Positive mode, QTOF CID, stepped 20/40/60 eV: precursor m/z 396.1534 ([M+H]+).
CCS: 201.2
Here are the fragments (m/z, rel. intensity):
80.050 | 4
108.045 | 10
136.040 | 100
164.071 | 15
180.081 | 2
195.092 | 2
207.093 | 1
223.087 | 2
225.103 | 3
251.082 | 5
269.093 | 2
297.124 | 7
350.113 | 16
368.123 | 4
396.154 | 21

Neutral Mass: 395.1457
Precursor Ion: C19H21F3N3O3+
Formula: C19H20F3N3O3
Rdbe: 10
Smiles: FC(F)(F)CNC(=O)c1ccc(C)c(NC(=O)c2ccc(C)nc2OCC)c1
Name: 2-ethoxy-6-methyl-N-{2-methyl-5-[(2,2,2-trifluoroethyl)carbamoyl]phenyl}pyridine-3-carboxamide
